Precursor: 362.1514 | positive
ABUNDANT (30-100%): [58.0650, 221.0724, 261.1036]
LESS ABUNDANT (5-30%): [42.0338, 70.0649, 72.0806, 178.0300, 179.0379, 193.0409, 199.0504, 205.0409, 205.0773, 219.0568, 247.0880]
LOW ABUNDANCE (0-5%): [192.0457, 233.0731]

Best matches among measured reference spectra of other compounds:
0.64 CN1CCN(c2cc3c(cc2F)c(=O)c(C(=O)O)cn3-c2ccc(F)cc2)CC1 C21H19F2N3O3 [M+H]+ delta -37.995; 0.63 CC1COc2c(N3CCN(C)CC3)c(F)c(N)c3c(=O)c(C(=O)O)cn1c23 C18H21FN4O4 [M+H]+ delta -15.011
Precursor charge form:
[M+H]+
Possible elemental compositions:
C18H26ClF2NS (-0.4 ppm), C18H20FN3O4 (+0.9 ppm), C13H21ClFN7O2 (+3.3 ppm); 38 CHNOPSFCl formulas within 5 ppm
What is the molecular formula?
C18H20FN3O4
Which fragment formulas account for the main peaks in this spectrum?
261.1036 C14H14FN2O2+; 221.0724 C11H10FN2O2+; 219.0568 C11H8FN2O2+; 205.0773 C11H10FN2O+; 205.0409 C10H6FN2O2+; 179.0379 C9H6FNO2+; 70.0649 C4H8N+; 58.0650 C3H8N+
How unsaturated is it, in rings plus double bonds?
10
Classification:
Quinolines and derivatives / Quinoline carboxylic acids
Which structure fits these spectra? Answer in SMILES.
c1(N2CCN(C)CC2)c(F)cc2c(=O)c(C(=O)O)cn3c2c1OCC3C
Proposed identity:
Levofloxacin
Natural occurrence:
Streptomyces hygroscopicus
Instrument:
Orbitrap ID-X
Which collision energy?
60% (normalized)
